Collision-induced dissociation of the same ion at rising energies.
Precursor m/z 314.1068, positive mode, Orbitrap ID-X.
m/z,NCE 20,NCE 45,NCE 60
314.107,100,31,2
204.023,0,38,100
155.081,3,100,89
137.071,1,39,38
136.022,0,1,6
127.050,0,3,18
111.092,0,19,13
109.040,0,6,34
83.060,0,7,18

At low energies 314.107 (C15H16N5OS+) dominates the spectrum; 204.023 (C9H6N3OS+) does so at high energies.
Adduct: [M+H]+
Fragments: 204.023 C9H6N3OS+, 137.071 C7H9N2O+, 111.092 C6H11N2+, 109.040 C5H5N2O+, 83.060 C4H7N2+
Formula: C15H15N5OS
Smiles: CCn1nc(C(=O)Nc2nc(-c3cccnc3)cs2)cc1C
